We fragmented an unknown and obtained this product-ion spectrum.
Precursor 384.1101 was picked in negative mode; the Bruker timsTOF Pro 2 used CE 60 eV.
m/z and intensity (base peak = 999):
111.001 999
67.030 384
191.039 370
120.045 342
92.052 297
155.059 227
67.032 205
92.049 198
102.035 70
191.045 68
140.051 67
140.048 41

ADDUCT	[M-H]-
FORMULA	C18H19ClF3N3O
SMILES	O=C(NCC(c1ccc(Cl)cc1)n1ccnc1)C1CCCC1C(F)(F)F
